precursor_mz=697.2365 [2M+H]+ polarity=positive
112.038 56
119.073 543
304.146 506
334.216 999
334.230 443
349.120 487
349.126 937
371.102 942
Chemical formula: C17H20N2O4S. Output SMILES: CC(NC(=O)Cc1cccc(O)c1)c1ccccc1NS(C)(=O)=O. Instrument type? Bruker timsTOF Pro 2. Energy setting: 40 eV. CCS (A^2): 244.2.
